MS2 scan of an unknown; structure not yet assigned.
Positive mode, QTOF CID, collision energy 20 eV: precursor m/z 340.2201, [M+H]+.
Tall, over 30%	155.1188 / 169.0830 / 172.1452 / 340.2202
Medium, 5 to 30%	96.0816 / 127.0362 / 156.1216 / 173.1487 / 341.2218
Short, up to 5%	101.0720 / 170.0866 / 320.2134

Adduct [M+H]+ -> M = 340.2201 - 1.0073 = 339.2128 Da
The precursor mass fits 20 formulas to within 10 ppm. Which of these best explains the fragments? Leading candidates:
C13H25N9O2 -0.9 ppm, 78%
C18H27F2N3O +1.8 ppm, 81%
C14H34N3O2PS +5.6 ppm, 73%
Result: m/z 320.2134 explained (C18H27FN3O+, C18H27F2N3O); not explained (C13H25N9O2).
On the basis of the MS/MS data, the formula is C18H27F2N3O (+1.8 ppm; 6 rings and double bonds).
Explaining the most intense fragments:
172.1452 C8H18N3O+, loss of C10H10F2
169.0830 C10H11F2+, loss of C8H17N3O
155.1188 C8H15N2O+, loss of C10H13F2N
127.0362 C7H5F2+, loss of C11H23N3O
96.0816 C6H10N+, loss of C12H18F2N2O
Pretty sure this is CNC(=O)CN1CCC(NC(c2ccc(F)c(F)c2)C(C)C)CC1 - formula checks out as C18H27F2N3O.
